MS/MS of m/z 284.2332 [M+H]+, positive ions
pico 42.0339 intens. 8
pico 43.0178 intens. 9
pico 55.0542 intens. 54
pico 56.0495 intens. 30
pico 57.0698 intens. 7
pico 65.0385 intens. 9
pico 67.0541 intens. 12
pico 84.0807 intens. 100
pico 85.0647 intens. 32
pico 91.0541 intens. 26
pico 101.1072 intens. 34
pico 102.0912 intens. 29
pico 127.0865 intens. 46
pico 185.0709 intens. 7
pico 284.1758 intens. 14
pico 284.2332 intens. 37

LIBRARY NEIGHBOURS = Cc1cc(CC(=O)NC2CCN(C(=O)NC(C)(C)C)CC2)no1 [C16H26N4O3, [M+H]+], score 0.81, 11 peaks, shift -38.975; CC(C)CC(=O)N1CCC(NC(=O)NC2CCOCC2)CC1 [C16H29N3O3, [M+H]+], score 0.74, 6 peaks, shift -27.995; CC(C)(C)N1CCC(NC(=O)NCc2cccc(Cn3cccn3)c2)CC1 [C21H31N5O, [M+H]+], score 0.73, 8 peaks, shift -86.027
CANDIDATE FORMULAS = C15H29N3O2 (-0.2 ppm)
FORMULA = C15H29N3O2
PRECURSOR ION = C15H30N3O2+
FRAGMENTS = 127.0865 C6H11N2O+, 84.0807 C5H10N+, 55.0542 C4H7+
DIAGNOSTIC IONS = 84.0807 = tetrahydropyridinium (piperidine type), 57.0698 = butyl cation
RDBE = 3
GROUPS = tertiary amine; urea; piperidine
SMILES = CC(C)(C)N1CCC(NC(=O)NCC2CCCO2)CC1
INSTRUMENT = Orbitrap ID-X, MSn scans merged into one pseudo-MS2
COLLISION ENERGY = NCE 20/40/45/60 merged
